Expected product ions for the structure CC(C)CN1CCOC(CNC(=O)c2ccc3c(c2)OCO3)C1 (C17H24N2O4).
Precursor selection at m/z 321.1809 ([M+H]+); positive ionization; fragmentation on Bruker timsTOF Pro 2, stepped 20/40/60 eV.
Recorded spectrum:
strong (>30%): 321.181 [C17H25N2O4+] 149.024 [C8H5O3+]
medium (5-30%): 156.139 [C9H18NO+] 121.029 [C7H5O2+]
weak (<5%): 65.039 [C5H5+]
